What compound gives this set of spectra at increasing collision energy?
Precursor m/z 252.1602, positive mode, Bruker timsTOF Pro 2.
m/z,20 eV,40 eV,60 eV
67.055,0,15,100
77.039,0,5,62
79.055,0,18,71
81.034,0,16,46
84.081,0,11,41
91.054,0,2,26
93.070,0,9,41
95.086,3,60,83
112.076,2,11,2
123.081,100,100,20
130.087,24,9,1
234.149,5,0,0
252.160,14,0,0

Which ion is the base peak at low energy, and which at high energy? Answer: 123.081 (C8H11O+) and 67.055 (C5H7+), respectively.
ADDUCT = [M+H]+
FRAGMENTS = 130.087 C6H12NO2+; 123.081 C8H11O+; 112.076 C6H10NO+; 95.086 C7H11+; 93.070 C7H9+; 91.054 C7H7+; 84.081 C5H10N+; 81.034 C5H5O+
FORMULA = C14H21NO3
SMILES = O=C(O)C1CCCN(C(=O)C=C2CCCCC2)C1
